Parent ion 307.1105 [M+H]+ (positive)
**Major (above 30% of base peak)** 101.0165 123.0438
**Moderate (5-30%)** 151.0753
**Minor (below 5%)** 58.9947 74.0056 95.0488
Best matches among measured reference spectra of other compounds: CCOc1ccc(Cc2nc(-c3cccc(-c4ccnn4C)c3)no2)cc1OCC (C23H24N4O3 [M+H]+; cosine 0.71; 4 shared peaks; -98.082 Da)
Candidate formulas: C12H22ClF3OS (+0.1 ppm), C9H19N6O2PS (+1.4 ppm), C15H18N2O3S (-1.9 ppm), C10H18F4N2O2S (+2.3 ppm); 29 CHNOPSFCl formulas within 5 ppm
Which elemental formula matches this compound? C15H18N2O3S
Which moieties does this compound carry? amide; benzene ring; thiazole
Write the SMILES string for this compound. CCOc1ccc(CC(=O)Nc2nccs2)cc1OCC
MS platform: Orbitrap ID-X
Which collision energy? NCE 60%
